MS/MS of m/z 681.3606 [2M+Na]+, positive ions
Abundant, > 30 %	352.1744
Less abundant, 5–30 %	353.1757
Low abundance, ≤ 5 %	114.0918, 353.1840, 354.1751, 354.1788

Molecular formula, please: C17H23N5O2. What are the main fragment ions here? 352.1744 C17H23N5NaO2+, 114.0918 C6H12NO+. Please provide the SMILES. Cc1cccc(C)c1NC(=O)c1cn(CCN2CCOCC2)nn1. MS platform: Bruker timsTOF Pro 2. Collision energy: 40 eV. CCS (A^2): 269.6.
